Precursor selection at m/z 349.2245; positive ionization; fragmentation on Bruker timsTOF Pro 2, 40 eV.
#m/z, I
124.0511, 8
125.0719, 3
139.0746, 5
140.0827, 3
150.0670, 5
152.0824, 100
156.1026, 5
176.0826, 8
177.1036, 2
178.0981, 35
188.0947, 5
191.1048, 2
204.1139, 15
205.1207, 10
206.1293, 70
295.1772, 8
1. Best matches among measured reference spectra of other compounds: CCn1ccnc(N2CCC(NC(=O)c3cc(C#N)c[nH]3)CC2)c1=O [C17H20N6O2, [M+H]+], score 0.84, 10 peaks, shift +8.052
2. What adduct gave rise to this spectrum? [M+H]+
3. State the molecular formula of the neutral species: C18H28N4O3
4. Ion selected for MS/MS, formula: C18H29N4O3+
5. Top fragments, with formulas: 295.1772 C14H23N4O3+, 206.1293 C11H16N3O+, 204.1139 C11H14N3O+, 178.0981 C9H12N3O+, 152.0824 C7H10N3O+
6. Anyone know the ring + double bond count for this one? 7
7. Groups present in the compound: amide, piperidine
8. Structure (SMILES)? CCn1ccnc(N2CCC(NC(=O)C(C)OCC3CC3)CC2)c1=O
